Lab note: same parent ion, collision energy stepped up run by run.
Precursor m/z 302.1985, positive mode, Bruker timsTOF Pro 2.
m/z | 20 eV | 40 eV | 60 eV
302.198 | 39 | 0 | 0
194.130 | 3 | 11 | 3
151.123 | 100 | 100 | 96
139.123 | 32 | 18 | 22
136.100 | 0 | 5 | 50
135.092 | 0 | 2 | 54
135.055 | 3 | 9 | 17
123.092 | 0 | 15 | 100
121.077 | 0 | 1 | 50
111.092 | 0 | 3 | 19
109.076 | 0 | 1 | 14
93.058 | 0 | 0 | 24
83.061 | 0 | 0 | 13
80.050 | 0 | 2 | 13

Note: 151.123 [C9H15N2+] is the top peak at low CE, replaced by 123.092 [C7H11N2+] once the energy is high.
1. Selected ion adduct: [M+H]+
2. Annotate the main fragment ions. 194.130 C10H16N3O+; 151.123 C9H15N2+; 139.123 C8H15N2+; 136.100 C8H12N2+; 135.092 C8H11N2+; 135.055 C7H7N2O+; 123.092 C7H11N2+; 121.077 C7H9N2+
3. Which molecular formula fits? C16H23N5O
4. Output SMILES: CCc1nn(C)c(CC)c1CNC(=O)NCc1ccncc1
5. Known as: 3-[(3,5-diethyl-1-methyl-1H-pyrazol-4-yl)methyl]-1-[(pyridin-4-yl)methyl]urea
